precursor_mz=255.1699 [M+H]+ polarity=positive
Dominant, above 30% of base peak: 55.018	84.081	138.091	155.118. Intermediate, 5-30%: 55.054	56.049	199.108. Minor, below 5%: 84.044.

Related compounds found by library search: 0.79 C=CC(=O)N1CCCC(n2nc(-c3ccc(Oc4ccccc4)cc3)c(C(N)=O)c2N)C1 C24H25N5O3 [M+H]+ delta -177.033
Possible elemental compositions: C11H24F2N2S (-0.8 ppm), C13H22N2O3 (-1.6 ppm), C8H23ClN6O (+1.7 ppm), C7H23N6O2P (+2.4 ppm)
Assigned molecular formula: C13H22N2O3
Which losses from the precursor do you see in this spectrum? C5H8O2 (a Boc group, as isobutene + CO2) to 155.118
Connectivity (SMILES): CC(C)(C)OC(=O)NC1CCCN(C(=O)C=C)C1
Which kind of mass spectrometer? Orbitrap ID-X, MSn scans merged into one pseudo-MS2
Energy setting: NCE 15/20/40/60 merged
